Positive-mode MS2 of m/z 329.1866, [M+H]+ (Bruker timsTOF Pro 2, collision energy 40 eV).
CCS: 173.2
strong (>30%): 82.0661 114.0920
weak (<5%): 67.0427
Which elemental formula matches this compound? C19H24N2O3
Determine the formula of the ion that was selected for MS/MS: C19H25N2O3+
Precursor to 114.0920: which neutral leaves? C13H13NO2
Proposed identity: (2S,4S)-4-methoxy-1-methyl-N-[2-(naphthalen-1-yloxy)ethyl]pyrrolidine-2-carboxamide
Structure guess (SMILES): COC1CC(C(=O)NCCOc2cccc3ccccc23)N(C)C1
